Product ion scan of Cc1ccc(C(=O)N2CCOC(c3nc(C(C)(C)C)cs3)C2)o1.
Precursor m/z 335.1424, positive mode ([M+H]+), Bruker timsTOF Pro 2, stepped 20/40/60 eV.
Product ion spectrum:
moderate (5-30%): [264.105 262.089 248.110 194.082 152.070]
intense (>30%): [335.143 109.029 108.045]
CCS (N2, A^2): 174.9
